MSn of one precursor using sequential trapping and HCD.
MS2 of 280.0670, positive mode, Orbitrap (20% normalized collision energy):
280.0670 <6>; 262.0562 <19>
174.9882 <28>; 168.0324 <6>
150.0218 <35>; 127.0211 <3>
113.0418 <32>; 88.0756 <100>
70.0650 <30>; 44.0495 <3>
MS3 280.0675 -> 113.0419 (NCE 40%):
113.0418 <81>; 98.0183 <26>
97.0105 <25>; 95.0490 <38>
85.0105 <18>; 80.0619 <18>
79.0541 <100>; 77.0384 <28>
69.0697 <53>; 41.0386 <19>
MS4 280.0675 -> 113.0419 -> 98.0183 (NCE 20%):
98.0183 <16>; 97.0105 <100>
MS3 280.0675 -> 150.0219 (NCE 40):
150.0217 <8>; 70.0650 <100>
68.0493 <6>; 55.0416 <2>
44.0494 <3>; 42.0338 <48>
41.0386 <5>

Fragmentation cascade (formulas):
C10H18NO4S2+ -(C4H9NO4S)-> C6H9S+ -(CH3)-> C5H6S+
C10H18NO4S2+ -(C6H10OS)-> C4H8NO3S+
adduct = [M+H]+
formula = C10H17NO4S2
smiles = Cc1cc(S(=O)(=O)N(CCO)CCO)sc1C
